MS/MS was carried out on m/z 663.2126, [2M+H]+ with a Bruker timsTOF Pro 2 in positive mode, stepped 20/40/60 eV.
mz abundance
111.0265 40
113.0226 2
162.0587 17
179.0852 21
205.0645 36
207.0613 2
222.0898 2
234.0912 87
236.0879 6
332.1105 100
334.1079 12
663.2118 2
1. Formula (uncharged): C13H21N3O3S2
2. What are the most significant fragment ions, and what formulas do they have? 162.0587 C6H12NO2S+; 111.0265 C6H7S+
3. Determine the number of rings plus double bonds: 5
4. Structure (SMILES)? Cc1ccsc1CNC(=O)NC1CCCN(S(C)(=O)=O)C1
